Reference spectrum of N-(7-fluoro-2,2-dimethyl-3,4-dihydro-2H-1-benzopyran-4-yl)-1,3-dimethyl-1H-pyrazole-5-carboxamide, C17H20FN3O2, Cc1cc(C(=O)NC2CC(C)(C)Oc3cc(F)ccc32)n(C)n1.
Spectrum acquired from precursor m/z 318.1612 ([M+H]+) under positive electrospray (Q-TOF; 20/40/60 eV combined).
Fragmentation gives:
mass	Abund	Ion
140.0824	100	C6H10N3O+
97.0764	61	C5H9N2+
318.1621	49	C17H21FN3O2+
179.0869	7	C11H12FO+
123.0568	5
125.0399	4	C7H6FO+
108.0559	4	C5H6N3+
109.0451	3	C7H6F+
CCS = 184.5
